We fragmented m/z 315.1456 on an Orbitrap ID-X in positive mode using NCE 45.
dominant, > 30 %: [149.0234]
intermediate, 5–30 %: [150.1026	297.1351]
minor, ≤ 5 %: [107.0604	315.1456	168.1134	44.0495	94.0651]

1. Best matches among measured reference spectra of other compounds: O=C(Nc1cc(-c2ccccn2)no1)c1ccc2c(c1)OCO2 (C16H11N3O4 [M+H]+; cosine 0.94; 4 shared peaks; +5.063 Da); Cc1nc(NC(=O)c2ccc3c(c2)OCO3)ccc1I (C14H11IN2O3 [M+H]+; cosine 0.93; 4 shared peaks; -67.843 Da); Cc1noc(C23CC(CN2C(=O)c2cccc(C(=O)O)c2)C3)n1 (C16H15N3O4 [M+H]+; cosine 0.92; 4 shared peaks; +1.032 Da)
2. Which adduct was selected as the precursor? [M+H]+
3. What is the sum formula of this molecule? C16H18N4O3
4. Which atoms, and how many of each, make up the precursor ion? C16H19N4O3+
5. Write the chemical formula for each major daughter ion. 297.1351 C16H17N4O2+; 150.1026 C8H12N3+; 149.0234 C8H5O3+
6. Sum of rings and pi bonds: 10
7. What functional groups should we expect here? amide; benzene ring; pyrimidine
8. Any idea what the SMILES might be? Cc1cc(N(C)C)nc(CNC(=O)c2ccc3c(c2)OCO3)n1
